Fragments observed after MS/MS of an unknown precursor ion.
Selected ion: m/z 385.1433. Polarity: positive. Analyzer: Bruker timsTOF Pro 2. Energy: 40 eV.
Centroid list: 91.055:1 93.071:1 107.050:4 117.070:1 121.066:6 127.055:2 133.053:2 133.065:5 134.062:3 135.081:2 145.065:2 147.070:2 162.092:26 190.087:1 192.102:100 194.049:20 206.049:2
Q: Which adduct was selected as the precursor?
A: [M+H]+
Q: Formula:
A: C20H21ClN4O2
Q: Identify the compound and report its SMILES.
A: Cn1c(CN2CCOC(c3cccc(O)c3)C2)nnc1-c1ccc(Cl)cc1
